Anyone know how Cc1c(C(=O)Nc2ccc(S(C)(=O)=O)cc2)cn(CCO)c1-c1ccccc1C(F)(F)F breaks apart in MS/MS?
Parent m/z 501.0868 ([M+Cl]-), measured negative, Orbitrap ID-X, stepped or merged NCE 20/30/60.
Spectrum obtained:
68.9953   17% / 122.0242   5% / 155.0042   4% / 168.0812   4% / 170.0277   23%
224.0684   9% / 286.1102   7% / 365.0948   15% / 465.1081   100% / 501.0857   15%
